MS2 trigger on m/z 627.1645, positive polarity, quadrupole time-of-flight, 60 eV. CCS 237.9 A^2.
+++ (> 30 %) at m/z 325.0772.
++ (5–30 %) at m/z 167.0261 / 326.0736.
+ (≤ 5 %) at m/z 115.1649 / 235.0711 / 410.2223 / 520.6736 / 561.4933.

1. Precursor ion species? [2M+Na]+
2. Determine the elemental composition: C13H13F3N2O3
3. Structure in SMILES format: COC1CC(C(N)=O)N(C(=O)c2cc(F)c(F)cc2F)C1
